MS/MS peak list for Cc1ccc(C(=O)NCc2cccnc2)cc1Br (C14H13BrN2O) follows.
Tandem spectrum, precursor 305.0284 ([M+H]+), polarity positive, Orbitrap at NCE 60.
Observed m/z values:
above 30% of base peak	196.9601
5-30%	65.0385, 90.0463, 92.0494, 168.9650, 186.9755, 208.1000
below 5%	80.0493, 93.0572, 107.0603, 110.0601, 287.0199
